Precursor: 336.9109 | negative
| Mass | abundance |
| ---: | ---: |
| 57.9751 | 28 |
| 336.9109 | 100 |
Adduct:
[M-H]-
What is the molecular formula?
C12H7BrN2OS2
List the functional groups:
benzene ring, thiophene, pyrimidine, aryl bromide
Output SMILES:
O=c1[nH]c(=S)[nH]c2scc(-c3ccc(Br)cc3)c12
Name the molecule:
5-(4-bromophenyl)-2-thioxo-2,3-dihydrothieno[2,3-d]pyrimidin-4(1H)-one
Which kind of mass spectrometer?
Orbitrap ID-X
Which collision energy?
20% (normalized)
